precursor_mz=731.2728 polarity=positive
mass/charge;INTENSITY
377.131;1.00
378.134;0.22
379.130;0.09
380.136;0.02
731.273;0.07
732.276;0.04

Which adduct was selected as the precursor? [2M+Na]+
What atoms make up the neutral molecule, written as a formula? C17H23FN2O3S
Identify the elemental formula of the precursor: C34H46F2N4NaO6S2+
Instrument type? Bruker timsTOF Pro 2
Energy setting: 20 eV
Collision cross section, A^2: 261.2
